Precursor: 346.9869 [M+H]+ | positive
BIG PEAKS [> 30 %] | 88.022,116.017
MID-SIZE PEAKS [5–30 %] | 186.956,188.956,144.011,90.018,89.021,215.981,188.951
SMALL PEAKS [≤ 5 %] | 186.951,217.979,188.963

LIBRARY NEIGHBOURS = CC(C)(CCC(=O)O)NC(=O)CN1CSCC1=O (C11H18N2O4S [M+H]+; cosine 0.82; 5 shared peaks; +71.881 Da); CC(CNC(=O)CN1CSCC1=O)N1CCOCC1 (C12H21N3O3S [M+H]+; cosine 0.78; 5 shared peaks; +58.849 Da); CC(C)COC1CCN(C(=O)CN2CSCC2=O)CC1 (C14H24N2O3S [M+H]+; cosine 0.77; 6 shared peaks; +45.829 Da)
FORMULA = C12H12BrFN2O2S
FRAGMENTS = 215.981 C8H8BrFN+; 186.956 C7H5BrF+; 144.011 C5H6NO2S+; 116.017 C4H6NOS+; 88.022 C3H6NS+
SMILES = O=C(CN1CSCC1=O)NCc1cc(F)ccc1Br
INSTRUMENT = Bruker timsTOF Pro 2
COLLISION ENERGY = 40 eV
CCS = 167.9
